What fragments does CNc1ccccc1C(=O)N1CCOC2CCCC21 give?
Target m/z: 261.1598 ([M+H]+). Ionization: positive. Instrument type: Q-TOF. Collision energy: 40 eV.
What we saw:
strong (>30%): 106.065 [C7H8N+] 116.050 [C8H6N+] 134.060 [C8H8NO+]
medium (5-30%): 77.039 [C6H5+] 79.054 [C6H7+] 91.054 [C7H7+]
weak (<5%): 105.034 [C7H5O+] 132.045 [C8H6NO+]
Ion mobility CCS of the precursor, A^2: 160.9
